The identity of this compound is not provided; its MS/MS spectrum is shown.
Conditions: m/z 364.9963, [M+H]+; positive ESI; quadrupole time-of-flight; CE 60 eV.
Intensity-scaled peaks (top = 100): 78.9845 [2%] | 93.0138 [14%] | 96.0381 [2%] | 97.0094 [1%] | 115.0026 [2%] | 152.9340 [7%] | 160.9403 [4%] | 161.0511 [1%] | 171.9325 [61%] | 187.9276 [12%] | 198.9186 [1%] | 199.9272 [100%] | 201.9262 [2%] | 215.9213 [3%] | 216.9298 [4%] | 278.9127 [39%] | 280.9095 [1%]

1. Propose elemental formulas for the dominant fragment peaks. 278.9127 C8H5BrFO3S+, 199.9272 C7H2BrFO+, 171.9325 C6H2BrF+
2. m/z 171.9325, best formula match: C6H2BrF+
3. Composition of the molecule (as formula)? C12H14BrFN2O3S
4. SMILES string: CS(=O)(=O)c1cc(Br)cc(C(=O)N2CCC(N)C2)c1F
